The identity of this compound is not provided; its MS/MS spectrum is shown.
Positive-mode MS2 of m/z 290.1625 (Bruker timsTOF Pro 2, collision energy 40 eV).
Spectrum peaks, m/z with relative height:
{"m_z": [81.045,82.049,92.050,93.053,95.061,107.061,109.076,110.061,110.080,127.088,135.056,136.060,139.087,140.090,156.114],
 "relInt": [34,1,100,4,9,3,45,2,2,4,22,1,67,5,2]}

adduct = [M+H]+
formula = C14H19N5O2
smiles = COCCn1cc(CNC(=O)NCc2ccccn2)cn1
